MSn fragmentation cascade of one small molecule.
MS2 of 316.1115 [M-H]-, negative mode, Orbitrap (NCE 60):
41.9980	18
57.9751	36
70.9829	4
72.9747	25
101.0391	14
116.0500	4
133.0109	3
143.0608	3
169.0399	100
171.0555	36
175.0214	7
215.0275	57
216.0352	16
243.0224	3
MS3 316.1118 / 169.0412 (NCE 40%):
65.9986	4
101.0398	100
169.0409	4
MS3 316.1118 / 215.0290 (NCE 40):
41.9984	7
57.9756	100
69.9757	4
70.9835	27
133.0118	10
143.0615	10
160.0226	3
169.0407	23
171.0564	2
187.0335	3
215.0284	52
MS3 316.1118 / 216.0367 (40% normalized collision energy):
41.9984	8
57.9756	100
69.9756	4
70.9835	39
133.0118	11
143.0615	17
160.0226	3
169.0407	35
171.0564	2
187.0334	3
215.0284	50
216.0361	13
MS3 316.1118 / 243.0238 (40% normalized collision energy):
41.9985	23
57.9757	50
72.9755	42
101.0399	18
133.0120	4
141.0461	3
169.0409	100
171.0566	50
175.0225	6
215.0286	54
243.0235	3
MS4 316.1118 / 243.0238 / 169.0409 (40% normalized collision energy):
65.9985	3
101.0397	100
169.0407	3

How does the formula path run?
C16H18N3O2S-, minus C6H13NOS gives C10H5N2O-
C16H18N3O2S-, minus C5H11NO gives C11H7N2OS-
C16H18N3O2S-, minus C5H10NO gives C11H8N2OS-
C16H18N3O2S-, minus C4H11N gives C12H7N2O2S-, minus C2H2OS gives C10H5N2O-
Best-fit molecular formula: C16H19N3O2S. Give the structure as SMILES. CCN(CC)C(=O)CSc1nc(=O)cc(-c2ccccc2)[nH]1.
